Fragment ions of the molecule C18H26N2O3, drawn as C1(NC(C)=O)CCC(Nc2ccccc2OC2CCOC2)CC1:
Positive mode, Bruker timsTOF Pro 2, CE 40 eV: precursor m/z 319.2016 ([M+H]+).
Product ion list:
Masse 71.049 Int. 18 "C4H7O+" / Masse 79.054 Int. 17 "C6H7+" / Masse 81.070 Int. 100 "C6H9+" / Masse 92.050 Int. 4 "C6H6N+" / Masse 98.097 Int. 90 "C6H12N+" / Masse 110.060 Int. 30 "C6H8NO+" / Masse 117.070 Int. 4 "C9H9+" / Masse 120.045 Int. 8 "C7H6NO+" / Masse 122.060 Int. 3 "C7H8NO+" / Masse 134.060 Int. 20 "C8H8NO+" / Masse 140.107 Int. 36 "C8H14NO+" / Masse 145.065 Int. 7 "C10H9O+" / Masse 146.063 Int. 3 / Masse 162.092 Int. 34 "C10H12NO+" / Masse 180.102 Int. 15 "C10H14NO2+" / Masse 190.123 Int. 4 "C12H16NO+"
